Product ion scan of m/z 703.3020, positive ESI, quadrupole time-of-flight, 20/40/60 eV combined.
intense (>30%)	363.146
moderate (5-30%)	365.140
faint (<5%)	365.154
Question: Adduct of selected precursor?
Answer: [2M+Na]+
Question: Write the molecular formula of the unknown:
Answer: C17H25ClN2O3
